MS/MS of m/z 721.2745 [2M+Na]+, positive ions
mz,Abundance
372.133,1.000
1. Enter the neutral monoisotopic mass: 349.1426
2. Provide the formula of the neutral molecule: C20H19N3O3
3. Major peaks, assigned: 372.133 C20H19N3NaO3+
4. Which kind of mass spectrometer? Bruker timsTOF Pro 2
5. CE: stepped 20/40/60 eV
6. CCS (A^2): 266.3
